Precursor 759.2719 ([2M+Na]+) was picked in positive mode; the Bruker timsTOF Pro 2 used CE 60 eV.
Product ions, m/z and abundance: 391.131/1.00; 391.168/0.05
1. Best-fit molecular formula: C20H21ClN4O
